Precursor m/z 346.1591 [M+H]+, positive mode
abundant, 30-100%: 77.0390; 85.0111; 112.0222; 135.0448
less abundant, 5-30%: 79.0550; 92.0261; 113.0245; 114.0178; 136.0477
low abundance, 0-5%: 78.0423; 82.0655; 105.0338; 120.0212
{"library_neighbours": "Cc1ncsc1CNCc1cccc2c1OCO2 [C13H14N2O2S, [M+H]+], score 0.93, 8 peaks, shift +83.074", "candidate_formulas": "C18H23N3O2S (+2.1 ppm), C14H23N3O7 (-5.1 ppm), C14H29ClFNO3S (-6.5 ppm); 59 CHNOPSFCl formulas within 10 ppm", "formula": "C18H23N3O2S", "fragments": "135.0448 C8H7O2+, 112.0222 C5H6NS+, 105.0338 C7H5O+, 82.0655 C5H8N+, 79.0550 C6H7+, 77.0390 C6H5+", "smiles": "COc1ccccc1C(=O)N(Cc1scnc1C)CC1CCNC1", "instrument": "Bruker timsTOF Pro 2", "collision_energy": "60 eV", "ccs": "179.5"}
